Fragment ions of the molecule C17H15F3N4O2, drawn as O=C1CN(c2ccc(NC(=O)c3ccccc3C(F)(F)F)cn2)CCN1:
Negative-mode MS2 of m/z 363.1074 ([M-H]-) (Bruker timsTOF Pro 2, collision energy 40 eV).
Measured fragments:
m/z 134.037 (I=4)
m/z 145.027 (I=100) "C7H4F3-"
m/z 148.052 (I=34) "C7H6N3O-"
m/z 217.073 (I=19) "C10H9N4O2-"
Ion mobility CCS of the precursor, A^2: 186.8
